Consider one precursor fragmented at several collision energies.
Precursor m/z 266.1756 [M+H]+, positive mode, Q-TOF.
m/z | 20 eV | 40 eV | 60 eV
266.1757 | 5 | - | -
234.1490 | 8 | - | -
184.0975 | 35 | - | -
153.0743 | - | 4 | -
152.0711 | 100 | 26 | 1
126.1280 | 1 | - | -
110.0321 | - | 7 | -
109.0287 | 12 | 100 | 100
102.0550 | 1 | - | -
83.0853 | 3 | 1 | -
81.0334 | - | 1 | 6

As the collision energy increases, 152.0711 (C8H10NO2+) gives way to 109.0287 (C6H5O2+) as the dominant ion.
1. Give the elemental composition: C15H23NO3
2. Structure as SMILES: COCCN(C(=O)c1occc1C)C1CCC(C)C1
